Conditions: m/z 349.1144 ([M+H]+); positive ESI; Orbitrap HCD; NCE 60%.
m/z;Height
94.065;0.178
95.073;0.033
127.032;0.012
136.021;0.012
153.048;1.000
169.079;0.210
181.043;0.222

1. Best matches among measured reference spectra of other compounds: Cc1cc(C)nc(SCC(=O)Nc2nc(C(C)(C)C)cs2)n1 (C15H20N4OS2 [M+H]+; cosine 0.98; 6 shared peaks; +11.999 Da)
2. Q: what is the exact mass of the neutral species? 348.1079
3. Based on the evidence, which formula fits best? C16H20N4OS2
4. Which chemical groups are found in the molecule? amide; thioether; thiazole; pyrimidine
5. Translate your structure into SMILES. Cc1cc(C)nc(SCC(=O)Nc2nc3c(s2)CC(C)CC3)n1
